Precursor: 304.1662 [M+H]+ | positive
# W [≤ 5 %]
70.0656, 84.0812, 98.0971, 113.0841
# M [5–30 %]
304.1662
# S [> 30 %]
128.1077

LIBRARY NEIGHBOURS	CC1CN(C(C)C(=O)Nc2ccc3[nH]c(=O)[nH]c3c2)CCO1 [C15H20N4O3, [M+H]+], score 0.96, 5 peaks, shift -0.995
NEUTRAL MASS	303.1583
CANDIDATE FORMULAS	C11H24F3N3OS (-1.0 ppm), C8H23ClFN7O2 (+1.1 ppm), C16H21N3O3 (+2.1 ppm); 20 CHNOPSFCl formulas within 10 ppm
FORMULA	C16H21N3O3
PRECURSOR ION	C16H22N3O3+
FRAGMENTS	128.1077 C7H14NO+, 98.0971 C6H12N+, 70.0656 C4H8N+
GROUPS	amide, lactam, tertiary amine, benzene ring, morpholine
SMILES	CC1CN(C(C)C(=O)N2CC(=O)Nc3ccccc32)CCO1
INSTRUMENT	Bruker timsTOF Pro 2
COLLISION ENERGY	stepped 20/40/60 eV
CCS	171.3
